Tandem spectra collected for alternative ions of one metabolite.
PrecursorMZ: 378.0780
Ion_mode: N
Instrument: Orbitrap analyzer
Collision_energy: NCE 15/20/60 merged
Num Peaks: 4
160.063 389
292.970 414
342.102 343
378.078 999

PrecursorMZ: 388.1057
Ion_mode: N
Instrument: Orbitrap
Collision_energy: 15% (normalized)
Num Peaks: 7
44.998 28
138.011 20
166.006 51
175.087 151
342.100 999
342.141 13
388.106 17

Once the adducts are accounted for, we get 343.1086 from 378.0780 as [M+Cl]-, 343.1075 from 388.1057 as [M+HCOO]-.
FORMULA: C18H18ClN3O2
FRAGMENTS: from the [M+HCOO]- precursor, 342.100 C18H17ClN3O2-; 175.087 C10H11N2O-
SMILES: CN1C(=O)CCc2cc(NC(=O)NCc3ccc(Cl)cc3)ccc21
